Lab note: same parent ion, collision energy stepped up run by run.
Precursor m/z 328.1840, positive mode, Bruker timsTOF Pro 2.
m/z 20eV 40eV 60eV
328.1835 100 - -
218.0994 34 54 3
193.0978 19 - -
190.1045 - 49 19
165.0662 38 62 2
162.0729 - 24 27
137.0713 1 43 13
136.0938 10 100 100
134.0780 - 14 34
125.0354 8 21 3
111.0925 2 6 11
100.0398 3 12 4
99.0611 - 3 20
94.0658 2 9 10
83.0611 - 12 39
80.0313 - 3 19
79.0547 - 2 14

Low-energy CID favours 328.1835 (C16H24F2N3O2+), whereas high-energy CID favours 136.0938 (C6H12F2N+).
Adduct	[M+H]+
Formula	C16H23F2N3O2
Smiles	O=C(CCc1nc(C2CCCC2)no1)N1CCCCC1C(F)F
